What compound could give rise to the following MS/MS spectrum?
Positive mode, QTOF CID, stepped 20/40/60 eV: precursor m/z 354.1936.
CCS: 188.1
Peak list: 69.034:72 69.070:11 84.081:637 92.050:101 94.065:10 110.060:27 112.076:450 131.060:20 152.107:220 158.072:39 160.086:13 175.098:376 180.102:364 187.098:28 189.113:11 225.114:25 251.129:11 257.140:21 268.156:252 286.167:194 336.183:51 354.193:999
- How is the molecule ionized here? [M+H]+
- Fragment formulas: 175.098 C9H11N4+, 112.076 C6H10NO+, 84.081 C5H10N+
- What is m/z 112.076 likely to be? C6H10NO+
- Signature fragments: 84.081 = tetrahydropyridinium (piperidine type)
- Which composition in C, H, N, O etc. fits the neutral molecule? C19H23N5O2
- Groups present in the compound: amide, pyridine, piperidine, pyrazole
- Enter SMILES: O=C(Nc1cnn(Cc2ccccn2)c1)C1CCCN(C(=O)C2CC2)C1
